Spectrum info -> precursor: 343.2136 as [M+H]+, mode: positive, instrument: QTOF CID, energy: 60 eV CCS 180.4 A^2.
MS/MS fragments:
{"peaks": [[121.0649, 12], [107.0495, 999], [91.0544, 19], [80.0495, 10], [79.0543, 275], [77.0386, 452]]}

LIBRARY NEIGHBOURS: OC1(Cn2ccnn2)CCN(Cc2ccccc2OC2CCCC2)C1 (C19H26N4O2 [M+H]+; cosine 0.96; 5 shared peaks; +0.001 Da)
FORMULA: C19H26N4O2
PRECURSOR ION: C19H27N4O2+
FRAGMENTS: 107.0495 C7H7O+; 79.0543 C6H7+; 77.0386 C6H5+
RDBE: 9
SMILES: COC1CN(Cc2ccccc2OC2CCCC2)CC1c1c[nH]nn1
